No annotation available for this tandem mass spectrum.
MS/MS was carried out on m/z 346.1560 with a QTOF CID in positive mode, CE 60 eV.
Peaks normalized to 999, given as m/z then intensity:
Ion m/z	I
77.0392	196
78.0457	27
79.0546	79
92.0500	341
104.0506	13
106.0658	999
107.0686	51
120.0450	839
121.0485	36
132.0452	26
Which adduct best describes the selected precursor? [M+H]+
What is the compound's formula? C21H19N3O2
Canonical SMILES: O=C(CNc1ccccc1)Nc1ccc(C(=O)Nc2ccccc2)cc1
